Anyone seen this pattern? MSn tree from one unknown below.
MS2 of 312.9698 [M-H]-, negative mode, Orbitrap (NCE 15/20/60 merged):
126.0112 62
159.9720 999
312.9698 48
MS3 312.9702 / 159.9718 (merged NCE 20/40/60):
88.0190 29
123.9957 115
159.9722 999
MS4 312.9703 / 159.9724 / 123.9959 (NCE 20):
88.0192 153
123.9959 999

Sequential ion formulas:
C13H8Cl3N2O-, minus C7H4ClNO gives C6H4Cl2N-, minus ClH gives C6H3ClN-
{"formula": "C13H9Cl3N2O", "class": "Halobenzenes", "smiles": "O=C(Nc1ccc(Cl)cc1)Nc1ccc(Cl)c(Cl)c1", "name": "Triclocarban"}
